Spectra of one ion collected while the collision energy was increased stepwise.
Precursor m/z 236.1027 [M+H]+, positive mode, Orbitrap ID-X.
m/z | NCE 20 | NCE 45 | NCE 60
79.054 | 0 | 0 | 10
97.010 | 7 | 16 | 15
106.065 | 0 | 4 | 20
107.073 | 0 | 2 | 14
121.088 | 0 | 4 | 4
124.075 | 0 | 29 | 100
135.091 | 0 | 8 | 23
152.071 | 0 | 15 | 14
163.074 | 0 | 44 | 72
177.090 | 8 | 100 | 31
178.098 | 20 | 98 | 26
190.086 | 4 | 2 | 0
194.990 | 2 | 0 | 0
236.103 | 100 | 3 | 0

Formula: C11H13N3O3
Smiles: Cc1cc(C)c2c(OCC(=O)O)nn(C)c2n1
